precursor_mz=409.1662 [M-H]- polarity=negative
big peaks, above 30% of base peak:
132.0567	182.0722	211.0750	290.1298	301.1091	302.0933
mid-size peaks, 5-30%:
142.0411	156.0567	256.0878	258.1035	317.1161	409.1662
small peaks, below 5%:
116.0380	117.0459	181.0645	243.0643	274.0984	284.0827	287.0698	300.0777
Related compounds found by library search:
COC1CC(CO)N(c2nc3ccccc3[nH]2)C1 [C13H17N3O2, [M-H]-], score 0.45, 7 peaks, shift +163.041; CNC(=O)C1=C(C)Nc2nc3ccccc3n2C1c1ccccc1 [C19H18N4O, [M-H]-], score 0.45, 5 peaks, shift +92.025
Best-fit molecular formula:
C25H22N4O2
Formula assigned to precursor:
C25H21N4O2-
Product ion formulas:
302.0933 C18H12N3O2-, 301.1091 C18H13N4O-, 290.1298 C18H16N3O-, 258.1035 C17H12N3-, 211.0750 C12H9N3O-, 182.0722 C11H8N3-, 142.0411 C8H4N3-, 132.0567 C7H6N3-
Best-matching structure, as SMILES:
c1ccc(C2C(C(=O)Nc3ccccc3)=C(C)Nc3nc4ccccc4n32)c(OC)c1
Instrument:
Orbitrap ID-X, MSn scans merged into one pseudo-MS2
Energy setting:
NCE 20/30/40/60 merged
